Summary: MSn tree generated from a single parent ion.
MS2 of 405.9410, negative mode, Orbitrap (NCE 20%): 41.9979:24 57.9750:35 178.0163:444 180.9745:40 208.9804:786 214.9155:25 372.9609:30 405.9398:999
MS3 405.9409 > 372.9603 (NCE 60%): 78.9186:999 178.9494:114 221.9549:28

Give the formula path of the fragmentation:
C16H10BrClN3OS- -(HS)-> C16H9BrClN3O-
Precursor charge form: [M-H]-
Assigned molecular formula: C16H11BrClN3OS
Please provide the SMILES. O=C(CSc1n[nH]c(-c2ccccc2Cl)n1)c1ccc(Br)cc1
